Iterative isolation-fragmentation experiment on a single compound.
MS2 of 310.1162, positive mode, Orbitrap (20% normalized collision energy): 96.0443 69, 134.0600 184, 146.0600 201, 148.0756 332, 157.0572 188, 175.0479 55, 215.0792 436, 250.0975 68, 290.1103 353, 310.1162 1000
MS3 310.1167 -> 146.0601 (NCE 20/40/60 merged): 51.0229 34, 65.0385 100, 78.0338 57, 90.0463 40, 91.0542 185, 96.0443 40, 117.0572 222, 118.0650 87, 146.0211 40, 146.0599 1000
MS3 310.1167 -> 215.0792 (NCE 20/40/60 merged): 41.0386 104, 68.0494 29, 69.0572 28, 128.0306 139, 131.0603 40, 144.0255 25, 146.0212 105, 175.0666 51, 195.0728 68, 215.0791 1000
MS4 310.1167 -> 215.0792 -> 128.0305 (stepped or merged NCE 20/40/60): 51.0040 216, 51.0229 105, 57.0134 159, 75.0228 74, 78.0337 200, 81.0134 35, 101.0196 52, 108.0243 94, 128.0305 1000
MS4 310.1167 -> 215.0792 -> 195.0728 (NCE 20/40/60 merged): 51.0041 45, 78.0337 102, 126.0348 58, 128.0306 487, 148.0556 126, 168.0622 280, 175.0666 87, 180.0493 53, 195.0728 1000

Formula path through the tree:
C15H15F3N3O+ -(C6H7F3N2)-> C9H8NO+
C15H15F3N3O+ -(C5H5NO)-> C10H10F3N2+ -(C4H6FN)-> C6H4F2N+
C15H15F3N3O+ -(C5H5NO)-> C10H10F3N2+ -(FH)-> C10H9F2N2+
How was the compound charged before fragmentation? [M+H]+. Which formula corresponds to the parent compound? C15H14F3N3O. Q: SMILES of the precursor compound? C1(COc2cccnc2)CN(c2ncccc2C(F)(F)F)C1.
